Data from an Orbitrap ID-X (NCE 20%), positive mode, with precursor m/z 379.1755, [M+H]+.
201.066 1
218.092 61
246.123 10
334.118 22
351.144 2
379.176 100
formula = C21H22N4O3
smiles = CCOc1ncc(C)c2c1C(c1ccc(C#N)cc1OC)C(C(N)=O)=C(C)N2
name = Finerenone
